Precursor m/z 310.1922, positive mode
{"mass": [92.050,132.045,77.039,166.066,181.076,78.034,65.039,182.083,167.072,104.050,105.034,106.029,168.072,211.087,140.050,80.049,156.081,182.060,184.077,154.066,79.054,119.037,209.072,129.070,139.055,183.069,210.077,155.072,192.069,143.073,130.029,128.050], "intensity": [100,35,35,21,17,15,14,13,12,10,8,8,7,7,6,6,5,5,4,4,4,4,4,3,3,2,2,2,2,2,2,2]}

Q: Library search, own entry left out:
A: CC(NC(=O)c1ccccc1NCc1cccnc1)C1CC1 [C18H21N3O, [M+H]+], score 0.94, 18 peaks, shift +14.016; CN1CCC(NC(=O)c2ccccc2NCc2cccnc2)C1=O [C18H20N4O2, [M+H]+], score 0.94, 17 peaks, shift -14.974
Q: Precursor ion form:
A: [M+H]+
Q: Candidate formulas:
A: C19H23N3O (+2.6 ppm), C14H23F4N3 (+6.8 ppm), C15H29ClFNO2 (-7.0 ppm), C16H27N3OS (-8.3 ppm), C13H28ClN3O3 (+9.7 ppm); 15 CHNOPSFCl formulas within 10 ppm
Q: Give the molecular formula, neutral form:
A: C19H23N3O
Q: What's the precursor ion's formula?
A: C19H24N3O+
Q: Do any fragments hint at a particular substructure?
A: 105.034 = benzoyl; 77.039 = phenyl
Q: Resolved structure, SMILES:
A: CN(C(=O)c1ccccc1NCc1cccnc1)C1CCCC1
Q: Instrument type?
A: Bruker timsTOF Pro 2
Q: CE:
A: 60 eV
Q: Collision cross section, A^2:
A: 180.0
